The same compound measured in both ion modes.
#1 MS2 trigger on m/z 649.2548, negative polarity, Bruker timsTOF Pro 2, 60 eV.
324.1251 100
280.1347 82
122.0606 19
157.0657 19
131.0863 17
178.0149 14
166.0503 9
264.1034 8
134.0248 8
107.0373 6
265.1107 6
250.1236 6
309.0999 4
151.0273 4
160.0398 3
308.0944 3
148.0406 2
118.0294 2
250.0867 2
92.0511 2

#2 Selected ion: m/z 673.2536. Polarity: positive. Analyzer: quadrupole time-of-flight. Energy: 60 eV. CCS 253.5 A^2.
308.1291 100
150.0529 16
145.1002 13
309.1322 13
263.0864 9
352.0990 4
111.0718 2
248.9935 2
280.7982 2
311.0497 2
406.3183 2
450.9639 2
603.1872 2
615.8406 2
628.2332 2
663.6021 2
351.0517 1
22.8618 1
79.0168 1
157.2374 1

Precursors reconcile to 325.1310 from 649.2548 as [2M-H]-; 325.1322 from 673.2536 as [2M+Na]+.
Question: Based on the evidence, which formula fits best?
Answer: C19H19NO4
Question: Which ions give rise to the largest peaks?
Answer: from the [2M-H]- precursor, 324.1251 C19H18NO4-; 280.1347 C18H18NO2-; 157.0657 C11H9O-; 131.0863 C10H11-; 122.0606 C7H8NO-
Question: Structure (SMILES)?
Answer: COc1cc(NC(=O)C2CC2c2cccc(C)c2)ccc1C(=O)O
